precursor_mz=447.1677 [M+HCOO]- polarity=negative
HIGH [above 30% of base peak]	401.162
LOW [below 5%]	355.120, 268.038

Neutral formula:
C23H22N4O3
Write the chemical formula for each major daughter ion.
401.162 C23H21N4O3-, 355.120 C21H15N4O2-
Parent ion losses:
CH2O2 (formic acid from the adduct) to 401.162
Which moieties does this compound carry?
ester, benzene ring, indole
Translate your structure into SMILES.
CCOC(=O)c1nn(-c2ccccc2)c(=O)cc1NCCc1c[nH]c2ccccc12
Instrument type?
Orbitrap ID-X
Which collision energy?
15% (normalized)
